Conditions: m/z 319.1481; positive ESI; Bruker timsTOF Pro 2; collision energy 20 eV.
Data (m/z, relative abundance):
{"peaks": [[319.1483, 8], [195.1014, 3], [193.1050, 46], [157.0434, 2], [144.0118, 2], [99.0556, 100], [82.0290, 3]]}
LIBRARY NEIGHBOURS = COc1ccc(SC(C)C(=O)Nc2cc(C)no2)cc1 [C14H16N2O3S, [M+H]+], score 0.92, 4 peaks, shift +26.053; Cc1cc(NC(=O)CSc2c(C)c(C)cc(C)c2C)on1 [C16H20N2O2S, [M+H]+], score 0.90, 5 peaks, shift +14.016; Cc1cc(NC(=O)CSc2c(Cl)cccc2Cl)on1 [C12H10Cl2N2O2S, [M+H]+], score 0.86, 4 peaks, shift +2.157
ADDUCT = [M+H]+
FORMULA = C17H22N2O2S
FRAGMENTS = 193.1050 C12H17S+, 99.0556 C4H7N2O+, 82.0290 C4H4NO+
RDBE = 8
SMILES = Cc1cc(NC(=O)C(C)Sc2c(C)c(C)cc(C)c2C)on1
